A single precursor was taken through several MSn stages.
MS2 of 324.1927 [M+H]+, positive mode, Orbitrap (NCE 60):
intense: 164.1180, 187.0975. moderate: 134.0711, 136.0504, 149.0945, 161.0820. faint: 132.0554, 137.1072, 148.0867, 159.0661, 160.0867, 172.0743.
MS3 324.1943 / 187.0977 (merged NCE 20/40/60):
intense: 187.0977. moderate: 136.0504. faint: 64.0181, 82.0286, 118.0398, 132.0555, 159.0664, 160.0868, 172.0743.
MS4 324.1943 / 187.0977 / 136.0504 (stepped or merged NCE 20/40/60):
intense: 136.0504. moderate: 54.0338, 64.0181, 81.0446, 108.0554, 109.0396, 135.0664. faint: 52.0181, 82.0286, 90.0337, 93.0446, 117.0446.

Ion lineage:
C17H22N7+, minus C7H11N3 gives C10H11N4+
FORMULA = C17H21N7
SMILES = CCc1c(C)ncnc1N1CCN(c2nccn3nccc23)CC1
